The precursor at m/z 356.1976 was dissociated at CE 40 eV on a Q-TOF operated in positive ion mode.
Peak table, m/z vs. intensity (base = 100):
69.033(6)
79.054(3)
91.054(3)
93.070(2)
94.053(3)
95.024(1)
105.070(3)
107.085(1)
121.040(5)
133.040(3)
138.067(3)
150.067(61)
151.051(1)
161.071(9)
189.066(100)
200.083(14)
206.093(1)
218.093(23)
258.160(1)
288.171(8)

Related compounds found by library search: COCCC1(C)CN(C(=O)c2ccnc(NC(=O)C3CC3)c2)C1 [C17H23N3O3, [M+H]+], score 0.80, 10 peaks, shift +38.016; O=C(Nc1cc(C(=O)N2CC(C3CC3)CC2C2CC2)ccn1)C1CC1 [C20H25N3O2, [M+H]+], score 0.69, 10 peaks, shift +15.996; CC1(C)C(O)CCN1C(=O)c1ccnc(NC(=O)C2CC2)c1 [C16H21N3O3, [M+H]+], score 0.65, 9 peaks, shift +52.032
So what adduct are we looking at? [M+H]+
Formulas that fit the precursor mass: C20H25N3O3 (+2.1 ppm), C10H26FN9O2S (-3.1 ppm), C12H29N5O5S (+3.9 ppm), C11H30N7O2PS (-4.5 ppm); 42 CHNOPSFCl formulas within 10 ppm
Which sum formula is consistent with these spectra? C20H25N3O3
Give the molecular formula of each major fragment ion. 288.171 C16H22N3O2+, 218.093 C11H12N3O2+, 200.083 C11H10N3O+, 189.066 C10H9N2O2+, 161.071 C9H9N2O+, 150.067 C7H8N3O+, 121.040 C6H5N2O+, 69.033 C4H5O+
Proposed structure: O=C(Nc1cc(C(=O)N2CC3(CCOCC3)C2C2CC2)ccn1)C1CC1
